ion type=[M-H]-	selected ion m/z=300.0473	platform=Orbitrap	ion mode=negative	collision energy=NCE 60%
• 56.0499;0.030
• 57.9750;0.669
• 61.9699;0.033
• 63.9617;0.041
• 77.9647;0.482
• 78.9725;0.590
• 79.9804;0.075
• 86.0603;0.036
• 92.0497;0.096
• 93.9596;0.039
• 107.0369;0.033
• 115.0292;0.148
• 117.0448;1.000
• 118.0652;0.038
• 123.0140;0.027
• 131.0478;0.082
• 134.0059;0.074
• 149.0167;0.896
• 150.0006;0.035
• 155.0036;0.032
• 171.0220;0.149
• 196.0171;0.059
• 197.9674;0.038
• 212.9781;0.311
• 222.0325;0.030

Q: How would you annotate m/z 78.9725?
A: HNO2S-
Q: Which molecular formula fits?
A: C11H15N3O3S2
Q: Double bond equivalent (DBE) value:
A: 6
Q: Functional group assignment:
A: aniline nitrogen, sulfonamide, benzene ring, morpholine
Q: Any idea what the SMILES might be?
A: NS(=O)(=O)c1ccc(NC(=S)N2CCOCC2)cc1
